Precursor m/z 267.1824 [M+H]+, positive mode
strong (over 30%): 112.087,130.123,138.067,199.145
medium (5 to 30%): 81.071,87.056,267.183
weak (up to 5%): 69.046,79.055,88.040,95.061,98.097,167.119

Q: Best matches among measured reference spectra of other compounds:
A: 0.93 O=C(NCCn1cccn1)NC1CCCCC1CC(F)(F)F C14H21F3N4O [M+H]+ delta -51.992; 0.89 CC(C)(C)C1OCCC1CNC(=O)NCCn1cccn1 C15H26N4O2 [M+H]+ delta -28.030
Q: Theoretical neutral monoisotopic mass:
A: 266.1743
Q: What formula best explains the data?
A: C13H22N4O2
Q: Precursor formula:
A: C13H23N4O2+
Q: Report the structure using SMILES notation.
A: COCC1(CNC(=O)NCCn2cccn2)CCC1
Q: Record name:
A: 3-{[1-(methoxymethyl)cyclobutyl]methyl}-1-[2-(1H-pyrazol-1-yl)ethyl]urea
Q: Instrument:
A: Bruker timsTOF Pro 2
Q: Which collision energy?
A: 20 eV
Q: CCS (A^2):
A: 164.3
